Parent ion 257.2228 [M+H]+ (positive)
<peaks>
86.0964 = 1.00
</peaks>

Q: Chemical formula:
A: C14H28N2O2
Q: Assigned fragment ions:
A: 86.0964 C5H12N+
Q: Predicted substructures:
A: amide, alcohol, tertiary amine
Q: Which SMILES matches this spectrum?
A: CCN(CC)CC(=O)NCC1(C)CCCCC1O
Q: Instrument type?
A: Bruker timsTOF Pro 2
Q: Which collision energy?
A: 40 eV
Q: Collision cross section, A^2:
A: 166.4
